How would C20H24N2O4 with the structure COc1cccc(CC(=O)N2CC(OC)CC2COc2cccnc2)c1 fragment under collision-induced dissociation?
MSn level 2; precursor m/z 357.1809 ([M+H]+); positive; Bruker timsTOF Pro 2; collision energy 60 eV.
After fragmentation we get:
SMALL: 80.051 [C5H6N+], 106.042 [C7H6O+] | MEDIUM: 77.039 [C6H5+], 91.055 [C7H7+], 114.092 [C6H12NO+], 262.144 [C15H20NO3+] | LARGE: 82.066 [C5H8N+], 121.066 [C8H9O+]
